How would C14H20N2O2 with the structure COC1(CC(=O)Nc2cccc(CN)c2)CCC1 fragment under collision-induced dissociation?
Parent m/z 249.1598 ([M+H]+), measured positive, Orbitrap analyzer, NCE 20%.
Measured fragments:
41.039:2[C3H5+] 45.034:3[C2H5O+] 67.054:3[C5H7+] 69.070:74[C5H9+] 85.065:51[C5H9O+] 106.065:13[C7H8N+] 132.045:6[C8H6NO+] 134.060:26[C8H8NO+] 146.060:5[C9H8NO+] 148.076:3[C9H10NO+] 157.102:3 158.097:23[C11H12N+] 160.112:20[C11H14N+] 172.076:15[C11H10NO+] 172.112:9[C12H14N+] 174.128:3[C12H16N+] 200.107:79[C13H14NO+] 202.123:86[C13H16NO+] 217.134:12[C13H17N2O+] 232.134:100[C14H18NO2+]
